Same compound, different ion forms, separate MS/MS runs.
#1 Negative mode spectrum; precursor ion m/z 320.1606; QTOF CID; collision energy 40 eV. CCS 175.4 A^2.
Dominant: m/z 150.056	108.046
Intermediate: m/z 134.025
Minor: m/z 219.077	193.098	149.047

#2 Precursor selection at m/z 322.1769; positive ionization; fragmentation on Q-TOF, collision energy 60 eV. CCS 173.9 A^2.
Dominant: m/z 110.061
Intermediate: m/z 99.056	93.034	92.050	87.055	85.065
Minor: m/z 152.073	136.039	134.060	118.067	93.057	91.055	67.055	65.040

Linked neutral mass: 321.1679 from 320.1606 as [M-H]-, 321.1696 from 322.1769 as [M+H]+
1. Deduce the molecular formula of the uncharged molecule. C16H23N3O4
2. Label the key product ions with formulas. from the [M+H]+ precursor, 110.061 C6H8NO+, 99.056 C4H7N2O+, 93.034 C6H5O+, 92.050 C6H6N+, 87.055 C3H7N2O+
3. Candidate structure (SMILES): CC(=O)Nc1cccc(OCCNC(=O)NC2CCOCC2)c1
